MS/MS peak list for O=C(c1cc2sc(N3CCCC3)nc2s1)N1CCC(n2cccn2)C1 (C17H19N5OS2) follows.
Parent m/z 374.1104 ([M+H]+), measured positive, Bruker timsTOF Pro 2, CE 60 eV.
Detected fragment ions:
- HIGH, > 30 %: 114.0376,209.0208 [C9H9N2S2+],237.0156 [C10H9N2OS2+]
- MID, 5–30 %: 71.9904,100.9516,112.9514,166.9734 [C6H3N2S2+],176.0406,211.0164,239.0120
- LOW, ≤ 5 %: 109.0761 [C6H9N2+],139.9628 [C5H2NS2+],145.0763,165.0480,175.0334
CCS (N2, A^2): 188.8
